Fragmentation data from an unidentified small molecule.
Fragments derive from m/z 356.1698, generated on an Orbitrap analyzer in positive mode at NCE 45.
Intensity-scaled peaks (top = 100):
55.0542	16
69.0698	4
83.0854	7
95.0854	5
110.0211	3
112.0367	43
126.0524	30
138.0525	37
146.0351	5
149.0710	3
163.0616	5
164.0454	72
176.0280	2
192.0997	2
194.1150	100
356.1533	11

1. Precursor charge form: [M+H]+
2. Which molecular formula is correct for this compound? C16H20F3N5O
3. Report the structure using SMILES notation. CC(NC(=O)c1cc2ncccn2n1)C1CCN(CC(F)(F)F)CC1
